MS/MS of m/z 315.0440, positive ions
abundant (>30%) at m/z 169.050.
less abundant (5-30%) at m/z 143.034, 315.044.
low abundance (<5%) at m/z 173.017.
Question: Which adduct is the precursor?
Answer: [M+H]+
Question: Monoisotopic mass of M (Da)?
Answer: 314.0357
Question: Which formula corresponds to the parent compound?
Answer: C14H12ClFO5
Question: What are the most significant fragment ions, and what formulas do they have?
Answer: 173.017 C8H7ClFO+, 143.034 C6H7O4+
Question: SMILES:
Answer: c1(OCCOc2coc(CO)cc2=O)ccc(F)cc1Cl
Question: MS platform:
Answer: Bruker timsTOF Pro 2
Question: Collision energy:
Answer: 20 eV
Question: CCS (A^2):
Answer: 166.9
